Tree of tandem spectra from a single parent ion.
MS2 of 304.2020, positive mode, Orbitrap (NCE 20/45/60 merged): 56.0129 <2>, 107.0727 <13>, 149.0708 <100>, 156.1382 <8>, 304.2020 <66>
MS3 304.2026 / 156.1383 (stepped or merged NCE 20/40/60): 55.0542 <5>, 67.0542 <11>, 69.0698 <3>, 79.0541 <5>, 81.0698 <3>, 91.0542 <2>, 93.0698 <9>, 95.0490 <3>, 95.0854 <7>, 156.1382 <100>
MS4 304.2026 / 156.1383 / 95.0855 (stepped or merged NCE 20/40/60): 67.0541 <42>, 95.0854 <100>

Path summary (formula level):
C17H26N3O2+, minus C8H8N2O gives C9H18NO+, minus C2H7NO gives C7H11+
Which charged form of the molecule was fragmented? [M+H]+
Elemental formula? C17H25N3O2
Annotation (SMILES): Cc1cncc(CNC(=O)N2CCCC3(CCOCC3)C2)c1
